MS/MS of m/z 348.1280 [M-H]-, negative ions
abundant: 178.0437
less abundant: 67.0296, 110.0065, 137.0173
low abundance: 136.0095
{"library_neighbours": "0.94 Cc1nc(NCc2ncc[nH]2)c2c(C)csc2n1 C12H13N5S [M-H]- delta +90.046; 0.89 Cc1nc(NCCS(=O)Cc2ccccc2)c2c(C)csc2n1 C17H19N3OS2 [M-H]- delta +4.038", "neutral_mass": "349.1361", "candidate_formulas": "C16H17F2N5O2 (+0.7 ppm), C12H22F3NO7 (+1.3 ppm), C19H19N5S (-2.4 ppm), C15H21F2NO6 (+4.5 ppm); 29 CHNOPSFCl formulas within 5 ppm", "formula": "C19H19N5S", "fragments": "178.0437 C8H8N3S-; 67.0296 C3H3N2-", "smiles": "Cc1nc(NCc2ccccc2Cn2ccnc2)c2c(C)csc2n1", "instrument": "Orbitrap ID-X", "collision_energy": "NCE 60%"}
